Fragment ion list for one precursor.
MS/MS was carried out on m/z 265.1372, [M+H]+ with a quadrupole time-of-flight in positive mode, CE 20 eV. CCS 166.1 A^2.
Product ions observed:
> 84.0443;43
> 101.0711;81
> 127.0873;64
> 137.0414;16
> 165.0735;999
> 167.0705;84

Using [M+H]+, the arithmetic 265.1372 - 1.0073 gives 264.1299 Da for M.
Accurate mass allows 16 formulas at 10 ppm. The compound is C14H20N2OS (+1.1 ppm, 6 rings plus double bonds).
Observed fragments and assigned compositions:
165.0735 C10H13S+, loss of C4H8N2O
127.0873 C6H11N2O+, loss of C8H10S
101.0711 C4H9N2O+, loss of C10H12S
84.0443 C4H6NO+, loss of C10H15NS
Cleaved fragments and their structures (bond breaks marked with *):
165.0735 *C(C)c1ccc(SCC)cc1
127.0873 *C(C)NC(=O)N1CCC1
101.0711 *NC(=O)N1CCC1
84.0443 *C(=O)N1CCC1
All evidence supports C14H20N2OS with the connectivity O=C(NC(C)c1ccc(SCC)cc1)N1CCC1.
